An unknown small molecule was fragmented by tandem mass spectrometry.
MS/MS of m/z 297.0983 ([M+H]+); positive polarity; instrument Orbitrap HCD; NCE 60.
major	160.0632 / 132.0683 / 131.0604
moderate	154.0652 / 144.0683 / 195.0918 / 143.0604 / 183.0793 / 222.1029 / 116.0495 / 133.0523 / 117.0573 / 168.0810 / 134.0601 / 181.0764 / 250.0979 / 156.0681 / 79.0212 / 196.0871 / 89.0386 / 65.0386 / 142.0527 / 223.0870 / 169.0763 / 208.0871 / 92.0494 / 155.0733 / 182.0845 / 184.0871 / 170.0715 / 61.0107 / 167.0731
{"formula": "C15H12N4O3", "smiles": "Cc1cc([N+](=O)[O-])cnc1Oc1ccc(-n2cccn2)cc1"}
